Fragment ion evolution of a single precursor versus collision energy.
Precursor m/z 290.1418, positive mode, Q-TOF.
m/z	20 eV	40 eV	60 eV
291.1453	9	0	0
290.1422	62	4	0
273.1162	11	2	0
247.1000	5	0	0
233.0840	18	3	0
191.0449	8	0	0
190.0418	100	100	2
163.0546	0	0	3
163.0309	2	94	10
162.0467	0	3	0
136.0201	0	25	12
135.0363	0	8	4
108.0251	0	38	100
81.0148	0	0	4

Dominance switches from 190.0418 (C9H5FN3O+) to 108.0251 (C6H3FN+) across the collision energy range.
ADDUCT	[M+H]+
FORMULA	C14H16FN5O
SMILES	CC1CNCCN1C(=O)c1ccc(-n2cncn2)c(F)c1
